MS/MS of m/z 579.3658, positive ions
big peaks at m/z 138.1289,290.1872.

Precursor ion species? [2M+H]+
Give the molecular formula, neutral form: C16H23N3O2
Which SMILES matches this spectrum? O=C(NCc1cncc(O)c1)C1NCCC2CCCCC21
MS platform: Bruker timsTOF Pro 2
Energy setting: 20/40/60 eV combined
CCS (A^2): 230.2
